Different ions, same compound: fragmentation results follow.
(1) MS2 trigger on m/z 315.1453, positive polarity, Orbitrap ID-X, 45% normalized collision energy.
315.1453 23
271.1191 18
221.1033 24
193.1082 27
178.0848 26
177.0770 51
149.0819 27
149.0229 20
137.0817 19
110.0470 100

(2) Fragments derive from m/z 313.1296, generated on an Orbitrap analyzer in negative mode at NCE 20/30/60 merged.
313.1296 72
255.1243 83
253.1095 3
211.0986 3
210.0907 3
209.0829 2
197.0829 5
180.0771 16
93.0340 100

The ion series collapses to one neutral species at 314.1380 from 315.1453 as [M+H]+; 314.1369 from 313.1296 as [M-H]-.
formula	C16H18N4O3
fragments	from the [M-H]- precursor, 255.1243 C14H15N4O-, 210.0907 C12H10N4-, 197.0829 C11H9N4-, 93.0340 C6H5O-
smiles	O=C(COc1ccccc1)Nc1cnc(N2CCOCC2)nc1
name	N-[2-(MORPHOLIN-4-YL)PYRIMIDIN-5-YL]-2-PHENOXYACETAMIDE
